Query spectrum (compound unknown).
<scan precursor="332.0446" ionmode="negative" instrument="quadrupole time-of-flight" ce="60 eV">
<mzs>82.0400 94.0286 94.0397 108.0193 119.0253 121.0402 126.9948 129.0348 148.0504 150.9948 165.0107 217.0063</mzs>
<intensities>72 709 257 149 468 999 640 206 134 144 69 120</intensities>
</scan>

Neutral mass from [M-H]-: 332.0446 + 1.0073 = 333.0519 Da.
Of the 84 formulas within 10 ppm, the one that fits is C15H12ClN3O4 (+0.7 ppm, RDBE 11).
Reading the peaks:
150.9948 C8H4ClO-, loss of C7H7N3O3
148.0504 C7H6N3O-, loss of C8H5ClO3
129.0348 C9H5O-, loss of C6H6ClN3O3
126.9948 C6H4ClO-, loss of C9H7N3O3
119.0253 C6H3N2O-, loss of C9H8ClNO3
108.0193 C4H2N3O-, loss of C11H9ClO3
94.0397 C4H4N3-, loss of C11H7ClO4
94.0286 C5H4NO-, loss of C10H7ClN2O3
82.0400 C3H4N3-, loss of C12H7ClO4
Final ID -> O1CC(C(=O)Nc2ccn(CC(=O)O)n2)=Cc2cc(Cl)ccc21 | C15H12ClN3O4
